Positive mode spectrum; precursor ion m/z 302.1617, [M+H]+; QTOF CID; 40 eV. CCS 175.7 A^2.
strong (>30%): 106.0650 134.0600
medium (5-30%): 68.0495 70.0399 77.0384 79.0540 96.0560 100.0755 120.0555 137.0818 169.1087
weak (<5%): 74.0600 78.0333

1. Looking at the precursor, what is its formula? C15H20N5O2+
2. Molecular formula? C15H19N5O2
3. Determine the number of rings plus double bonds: 9
4. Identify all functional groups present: amide; methoxy; pyridine; pyrrolidine
5. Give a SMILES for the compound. COC1CC(c2ncn[nH]2)N(C(=O)Cc2ccc(C)nc2)C1
